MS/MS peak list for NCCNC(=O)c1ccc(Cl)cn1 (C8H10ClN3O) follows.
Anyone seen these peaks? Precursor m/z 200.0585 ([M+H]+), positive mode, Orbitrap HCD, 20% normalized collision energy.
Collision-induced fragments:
abundant, above 30% of base peak:
183.0325 [C8H8ClN2O+]
less abundant, 5-30%:
182.0485 [C8H9ClN3+]
low abundance, below 5%:
139.0061 [C6H4ClN2+]
